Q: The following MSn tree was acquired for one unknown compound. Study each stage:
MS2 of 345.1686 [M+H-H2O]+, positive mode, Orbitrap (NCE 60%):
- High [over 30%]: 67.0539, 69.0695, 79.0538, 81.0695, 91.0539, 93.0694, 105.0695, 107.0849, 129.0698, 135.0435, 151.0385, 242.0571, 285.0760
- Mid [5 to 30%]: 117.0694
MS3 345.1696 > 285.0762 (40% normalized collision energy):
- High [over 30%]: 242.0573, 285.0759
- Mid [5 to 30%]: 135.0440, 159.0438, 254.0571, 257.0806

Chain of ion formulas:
C20H25O5+ -(C4H12)-> C16H13O5+
{"formula": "C20H26O6", "class": "Lipids and lipid-like molecules / Prenol lipids", "smiles": "CC1(C)CCC2OC(=O)C34C(=O)C(=C)C(CCC3C23COC(O)C13)C4O", "name": "Enmein, 13-deoxy-19-hydroxy-, (19R)-"}
